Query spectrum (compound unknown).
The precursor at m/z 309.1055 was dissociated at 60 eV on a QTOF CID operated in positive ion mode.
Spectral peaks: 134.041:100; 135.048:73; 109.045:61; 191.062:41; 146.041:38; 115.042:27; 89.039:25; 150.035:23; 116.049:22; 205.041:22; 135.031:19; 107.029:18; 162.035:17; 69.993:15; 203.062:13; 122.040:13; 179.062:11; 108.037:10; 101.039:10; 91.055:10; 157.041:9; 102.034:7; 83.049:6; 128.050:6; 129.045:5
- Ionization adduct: [M+H]+
- Ion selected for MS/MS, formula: C15H15F2N2O3+
- Assign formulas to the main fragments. 135.048 C8H6FN+, 116.049 C8H6N+, 115.042 C8H5N+, 109.045 C7H6F+, 89.039 C4H6FO+
- Any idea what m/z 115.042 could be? C8H5N+
- From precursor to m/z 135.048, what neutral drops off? C7H9FNO3
- From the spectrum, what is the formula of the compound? C15H14F2N2O3
- What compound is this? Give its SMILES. O=C(Nc1nc(-c2ccccc2F)co1)C1(F)CCOCC1
- Which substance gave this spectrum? 4-fluoro-N-[4-(2-fluorophenyl)-1,3-oxazol-2-yl]oxane-4-carboxamide
